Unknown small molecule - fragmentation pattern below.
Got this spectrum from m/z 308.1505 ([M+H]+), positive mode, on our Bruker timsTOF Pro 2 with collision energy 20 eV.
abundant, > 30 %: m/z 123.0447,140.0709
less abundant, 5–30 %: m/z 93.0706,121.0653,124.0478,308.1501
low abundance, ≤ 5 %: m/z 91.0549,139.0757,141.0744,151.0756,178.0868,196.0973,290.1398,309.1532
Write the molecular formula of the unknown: C16H21NO5
Canonical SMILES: Cc1coc(C)c1C(=O)NC1CCOC2(C1)CC(C(=O)O)C2
